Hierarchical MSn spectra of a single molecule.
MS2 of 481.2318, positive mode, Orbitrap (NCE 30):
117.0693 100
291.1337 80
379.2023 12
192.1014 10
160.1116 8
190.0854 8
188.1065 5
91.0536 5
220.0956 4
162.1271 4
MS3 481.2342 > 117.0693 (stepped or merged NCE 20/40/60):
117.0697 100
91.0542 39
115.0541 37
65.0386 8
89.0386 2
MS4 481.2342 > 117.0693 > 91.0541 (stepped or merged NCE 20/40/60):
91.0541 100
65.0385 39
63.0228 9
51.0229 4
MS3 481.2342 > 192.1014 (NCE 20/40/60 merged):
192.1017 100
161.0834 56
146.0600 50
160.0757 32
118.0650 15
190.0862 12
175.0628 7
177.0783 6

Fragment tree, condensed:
C27H33N2O6+ -(C18H24N2O6)-> C9H9+ -(C2H2)-> C7H7+
C27H33N2O6+ -(C16H19NO4)-> C11H14NO2+
adduct: [M+H-H2O]+
formula: C27H34N2O7
class: Organic acids and derivatives > Carboxylic acids and derivatives > Amino acids, peptides, and analogues
smiles: C(C)(NC(CCc1ccccc1)C(=O)OCC)C(=O)N1Cc2cc(OC)c(OC)cc2CC1C(=O)O
name: Moexipril
